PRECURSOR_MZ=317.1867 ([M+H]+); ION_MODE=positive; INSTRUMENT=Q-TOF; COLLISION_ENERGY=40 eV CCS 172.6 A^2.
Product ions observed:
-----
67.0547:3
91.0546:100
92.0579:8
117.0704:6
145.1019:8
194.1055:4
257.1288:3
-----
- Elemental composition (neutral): C18H24N2O3
- Identify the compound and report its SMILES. COC(=O)N1CCC(NC(=O)C2(Cc3ccccc3)CCC2)C1
